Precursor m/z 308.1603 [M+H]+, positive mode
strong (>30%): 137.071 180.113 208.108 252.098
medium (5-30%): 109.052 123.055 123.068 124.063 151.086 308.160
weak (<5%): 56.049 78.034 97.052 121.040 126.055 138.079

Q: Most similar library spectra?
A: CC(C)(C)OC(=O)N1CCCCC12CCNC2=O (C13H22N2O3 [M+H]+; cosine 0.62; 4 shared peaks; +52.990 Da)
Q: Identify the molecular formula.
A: C15H21N3O4
Q: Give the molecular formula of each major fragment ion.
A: 252.098 C11H14N3O4+; 208.108 C10H14N3O2+; 180.113 C9H14N3O+; 151.086 C8H11N2O+; 137.071 C7H9N2O+; 124.063 C6H8N2O+; 123.068 C7H9NO+; 123.055 C6H7N2O+
Q: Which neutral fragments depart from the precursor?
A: C4H8 (butene) to 252.098; C5H8O2 (a Boc group, as isobutene + CO2) to 208.108
Q: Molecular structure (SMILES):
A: COc1cc(N2CCN(C(=O)OC(C)(C)C)CC2=O)ccn1
Q: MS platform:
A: Orbitrap ID-X, MSn scans merged into one pseudo-MS2
Q: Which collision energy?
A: NCE 20/30/40/60 merged
